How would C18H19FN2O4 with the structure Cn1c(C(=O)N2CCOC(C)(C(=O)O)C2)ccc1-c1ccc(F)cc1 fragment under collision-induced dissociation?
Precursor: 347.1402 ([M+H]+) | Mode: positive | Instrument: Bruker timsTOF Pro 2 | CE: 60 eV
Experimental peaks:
127.054=3,
133.045=100,
146.053=3,
147.061=9,
174.072=3 "C11H9FN+",
202.066=19 "C12H9FNO+"
